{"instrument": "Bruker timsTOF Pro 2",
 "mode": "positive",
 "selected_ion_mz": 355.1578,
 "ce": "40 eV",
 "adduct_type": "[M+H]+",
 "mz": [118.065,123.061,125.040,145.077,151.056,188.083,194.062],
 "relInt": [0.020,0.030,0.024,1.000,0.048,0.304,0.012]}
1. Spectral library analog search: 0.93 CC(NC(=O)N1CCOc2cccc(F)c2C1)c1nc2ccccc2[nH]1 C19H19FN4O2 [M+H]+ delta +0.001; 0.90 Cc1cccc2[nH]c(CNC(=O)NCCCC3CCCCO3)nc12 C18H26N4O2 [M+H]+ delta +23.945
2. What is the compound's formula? C19H19FN4O2
3. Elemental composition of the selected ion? C19H20FN4O2+
4. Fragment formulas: 151.056 C9H8FO+
5. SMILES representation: Cc1cccc2[nH]c(CNC(=O)N3CCOc4cc(F)ccc4C3)nc12
